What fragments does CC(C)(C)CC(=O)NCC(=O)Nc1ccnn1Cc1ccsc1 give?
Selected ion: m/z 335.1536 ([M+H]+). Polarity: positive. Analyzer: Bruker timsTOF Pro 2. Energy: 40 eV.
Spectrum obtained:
97.011 100
180.060 14
96.057 9
Collision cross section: 182.4
